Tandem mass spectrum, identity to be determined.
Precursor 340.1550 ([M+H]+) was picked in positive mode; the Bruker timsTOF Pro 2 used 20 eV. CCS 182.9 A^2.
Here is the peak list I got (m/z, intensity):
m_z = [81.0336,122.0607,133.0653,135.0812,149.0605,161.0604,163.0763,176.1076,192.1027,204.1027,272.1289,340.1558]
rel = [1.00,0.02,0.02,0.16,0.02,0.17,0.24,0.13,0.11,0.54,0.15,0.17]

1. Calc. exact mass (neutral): 339.1471
2. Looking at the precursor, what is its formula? C20H22NO4+
3. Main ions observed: 204.1027 C12H14NO2+; 163.0763 C10H11O2+; 161.0604 C10H9O2+; 135.0812 C9H11O+; 81.0336 C5H5O+
4. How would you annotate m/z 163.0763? C10H11O2+
5. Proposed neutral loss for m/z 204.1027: C8H8O2
6. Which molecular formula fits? C20H21NO4
7. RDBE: 11
8. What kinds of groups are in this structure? amide, benzene ring, furan
9. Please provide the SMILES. Cc1cccc(OCC(=O)N(Cc2ccco2)Cc2ccco2)c1C
